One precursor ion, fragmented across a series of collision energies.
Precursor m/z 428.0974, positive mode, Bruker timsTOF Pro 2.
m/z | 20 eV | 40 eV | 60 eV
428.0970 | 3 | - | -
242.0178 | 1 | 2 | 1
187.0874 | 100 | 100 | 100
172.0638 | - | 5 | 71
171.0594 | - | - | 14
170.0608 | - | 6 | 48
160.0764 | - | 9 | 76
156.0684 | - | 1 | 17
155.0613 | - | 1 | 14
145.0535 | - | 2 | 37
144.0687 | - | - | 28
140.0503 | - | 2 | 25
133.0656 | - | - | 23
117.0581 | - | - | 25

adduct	[M+H]+
formula	C21H22BrN3O2
smiles	COc1ccc(-c2n[nH]cc2CN2CCOC(c3ccccc3Br)C2)cc1
name	2-(2-bromophenyl)-4-{[3-(4-methoxyphenyl)-1H-pyrazol-4-yl]methyl}morpholine
